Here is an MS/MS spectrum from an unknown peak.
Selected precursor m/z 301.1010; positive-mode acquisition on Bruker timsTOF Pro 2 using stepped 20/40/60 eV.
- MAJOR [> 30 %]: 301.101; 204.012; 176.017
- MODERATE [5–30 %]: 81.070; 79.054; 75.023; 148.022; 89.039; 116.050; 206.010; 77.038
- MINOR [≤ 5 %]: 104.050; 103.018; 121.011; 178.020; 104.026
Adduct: [M+H]+. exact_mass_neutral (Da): 300.0932. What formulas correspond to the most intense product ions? 204.012 C10H6NO2S+; 176.017 C9H6NOS+; 81.070 C6H9+. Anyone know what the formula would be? C16H16N2O2S. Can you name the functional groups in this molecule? amide, benzene ring, piperidine, pyrrolidine, thiazole. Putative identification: 2-[3-(1,3-thiazol-2-yloxy)benzoyl]-2-azabicyclo[2.2.1]heptane. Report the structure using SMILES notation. O=C(c1cccc(Oc2nccs2)c1)N1CC2CCC1C2.
